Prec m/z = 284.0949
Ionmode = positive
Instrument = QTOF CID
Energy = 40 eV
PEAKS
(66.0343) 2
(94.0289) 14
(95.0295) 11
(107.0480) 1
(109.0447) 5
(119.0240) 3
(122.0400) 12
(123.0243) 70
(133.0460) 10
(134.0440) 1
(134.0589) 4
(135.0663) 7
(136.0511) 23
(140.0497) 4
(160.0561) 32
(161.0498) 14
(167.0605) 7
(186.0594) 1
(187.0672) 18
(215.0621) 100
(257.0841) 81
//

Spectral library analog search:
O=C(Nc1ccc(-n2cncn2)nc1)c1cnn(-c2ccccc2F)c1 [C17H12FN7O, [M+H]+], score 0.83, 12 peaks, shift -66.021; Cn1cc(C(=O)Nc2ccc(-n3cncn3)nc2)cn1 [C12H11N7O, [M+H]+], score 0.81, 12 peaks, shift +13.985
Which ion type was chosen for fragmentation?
[M+H]+
Elemental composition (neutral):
C14H10FN5O
Marker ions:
109.0447 = fluorobenzyl
Annotated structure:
O=C(Nc1ccc(-n2cncn2)nc1)c1ccc(F)cc1
